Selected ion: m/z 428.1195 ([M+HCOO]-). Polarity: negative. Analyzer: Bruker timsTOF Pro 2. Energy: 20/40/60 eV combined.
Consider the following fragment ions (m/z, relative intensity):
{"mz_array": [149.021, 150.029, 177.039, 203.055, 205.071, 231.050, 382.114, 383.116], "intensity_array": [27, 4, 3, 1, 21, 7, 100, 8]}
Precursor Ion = C17H17F3N5O5-
Fragments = 382.114 C16H15F3N5O3-, 231.050 C8H6F3N4O-, 205.071 C7H8F3N4-, 150.029 C4H3F3N3-
Formula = C16H16F3N5O3
Smiles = O=C(CN1CCn2c(nnc2C(F)(F)F)C1)NCc1ccc2c(c1)OCO2
